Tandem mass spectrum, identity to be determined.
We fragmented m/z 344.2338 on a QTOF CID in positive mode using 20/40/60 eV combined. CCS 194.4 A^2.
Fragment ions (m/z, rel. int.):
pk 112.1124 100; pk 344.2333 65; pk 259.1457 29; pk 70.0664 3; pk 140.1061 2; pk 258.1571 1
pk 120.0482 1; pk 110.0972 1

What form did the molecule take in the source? [M+H]+
State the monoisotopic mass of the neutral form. 343.2260
Write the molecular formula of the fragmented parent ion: C20H30N3O2+
For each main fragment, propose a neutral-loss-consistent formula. 259.1457 C15H19N2O2+; 112.1124 C7H14N+
Deduce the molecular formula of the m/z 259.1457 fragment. C15H19N2O2+
Which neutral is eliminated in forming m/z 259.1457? C5H11N
Marker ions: 70.0664 = pyrrolinium (proline/pyrrolidine immonium)
Best-fit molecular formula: C20H29N3O2
Unsaturation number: 8
Functional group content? amide; tertiary amine; benzene ring; piperidine; pyrrolidine
Compound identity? 3-phenyl-1-[1-(propan-2-yl)piperidine-3-carbonyl]pyrrolidine-3-carboxamide
Q: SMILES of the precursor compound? CC(C)N1CCCC(C(=O)N2CCC(C(N)=O)(c3ccccc3)C2)C1
